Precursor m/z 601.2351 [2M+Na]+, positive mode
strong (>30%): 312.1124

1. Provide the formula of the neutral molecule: C15H16FN3O2
2. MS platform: Bruker timsTOF Pro 2
3. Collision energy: 20 eV
4. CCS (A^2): 248.1
